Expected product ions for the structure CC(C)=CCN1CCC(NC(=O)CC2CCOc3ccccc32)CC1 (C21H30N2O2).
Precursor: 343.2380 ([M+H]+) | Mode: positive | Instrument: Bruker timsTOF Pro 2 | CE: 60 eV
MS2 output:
• 69.070(13%) "C5H9+"
• 77.039(9%) "C6H5+"
• 79.055(8%) "C6H7+"
• 82.065(13%) "C5H8N+"
• 83.049(20%) "C5H7O+"
• 84.081(60%) "C5H10N+"
• 105.071(85%) "C8H9+"
• 111.092(10%) "C6H11N2+"
• 123.093(8%) "C7H11N2+"
• 131.050(12%) "C9H7O+"
• 133.066(100%) "C9H9O+"
• 136.040(16%)
CCS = 180.7
